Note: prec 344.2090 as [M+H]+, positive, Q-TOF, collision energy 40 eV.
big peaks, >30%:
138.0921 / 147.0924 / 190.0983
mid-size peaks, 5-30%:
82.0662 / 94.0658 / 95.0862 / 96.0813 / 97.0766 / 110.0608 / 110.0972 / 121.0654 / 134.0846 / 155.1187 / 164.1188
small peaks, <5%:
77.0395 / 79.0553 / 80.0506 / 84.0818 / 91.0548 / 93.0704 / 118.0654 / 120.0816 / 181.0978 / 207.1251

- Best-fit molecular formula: C18H25N5O2
- Which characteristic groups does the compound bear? lactam, urea, pyrimidine
- Top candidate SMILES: O=C1CCC(NC(=O)NCCc2cnc(C3CC3)nc2)C2(CCC2)N1
